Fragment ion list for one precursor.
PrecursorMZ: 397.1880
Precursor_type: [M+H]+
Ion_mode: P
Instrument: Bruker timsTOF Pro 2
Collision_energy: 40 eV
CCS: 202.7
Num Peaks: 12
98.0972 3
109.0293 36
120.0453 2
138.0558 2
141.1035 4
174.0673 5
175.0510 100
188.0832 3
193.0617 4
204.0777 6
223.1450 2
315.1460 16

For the [M+H]+ case the neutral comes to 397.1880 - 1.0073 = 396.1807 Da.
Candidates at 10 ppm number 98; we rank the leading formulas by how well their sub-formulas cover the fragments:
C18H25FN4O5 -0.4 ppm, 100%
C14H24N10O2S +0.7 ppm, 100%
C21H24N4O4 +2.4 ppm, 100%
Candidate C21H24N4O4 preferred (+2.4 ppm, RDBE 12); candidates such as C18H25FN4O5 achieve the same coverage only with more heteroatom kinds.
Consistent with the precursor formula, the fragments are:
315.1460 C16H19N4O3+, loss of C5H6O
204.0777 C10H10N3O2+, loss of C11H15NO2
188.0832 C10H10N3O+, loss of C11H15NO3
175.0510 C9H7N2O2+, loss of C12H18N2O2
174.0673 C9H8N3O+, loss of C12H17NO3
141.1035 C7H13N2O+, loss of C14H12N2O3
109.0293 C6H5O2+, loss of C15H20N4O2
Substructure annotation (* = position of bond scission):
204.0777 *CNC(=O)c1cc(-c2ccc(C)o2)n[nH]1
175.0510 *C(=O)c1cc(-c2ccc(C)o2)n[nH]1
109.0293 *C(=O)c1ccc(C)o1
Taken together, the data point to Cc1ccc(C(=O)N2CCC(C)(CNC(=O)c3cc(-c4ccc(C)o4)n[nH]3)C2)o1 (C21H24N4O4).
